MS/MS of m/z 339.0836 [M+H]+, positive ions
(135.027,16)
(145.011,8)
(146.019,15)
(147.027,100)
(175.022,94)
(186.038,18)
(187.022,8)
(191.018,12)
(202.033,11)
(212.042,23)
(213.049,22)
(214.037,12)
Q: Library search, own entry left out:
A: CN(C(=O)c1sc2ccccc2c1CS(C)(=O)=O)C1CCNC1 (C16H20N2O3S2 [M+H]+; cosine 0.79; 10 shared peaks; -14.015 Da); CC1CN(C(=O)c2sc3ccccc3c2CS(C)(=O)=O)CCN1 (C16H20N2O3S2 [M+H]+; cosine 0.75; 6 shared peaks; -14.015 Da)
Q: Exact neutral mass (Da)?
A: 338.0759
Q: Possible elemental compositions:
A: C7H11F5N6O4 (+0.4 ppm), C15H18N2O3S2 (+1.3 ppm), C12H20Cl2N4OS (+8.4 ppm), C10H16F2N6OS2 (-9.4 ppm); 107 CHNOPSFCl formulas within 10 ppm
Q: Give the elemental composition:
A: C15H18N2O3S2
Q: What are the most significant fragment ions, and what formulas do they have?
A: 213.049 C12H9N2S+, 202.033 C11H8NOS+, 187.022 C11H7OS+, 186.038 C11H8NS+, 175.022 C10H7OS+, 147.027 C9H7S+, 146.019 C9H6S+, 135.027 C8H7S+
Q: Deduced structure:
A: CS(=O)(=O)Cc1c(C(=O)N2CCC(N)C2)sc2ccccc12
Q: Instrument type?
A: Bruker timsTOF Pro 2
Q: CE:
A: 60 eV
Q: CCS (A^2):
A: 173.9
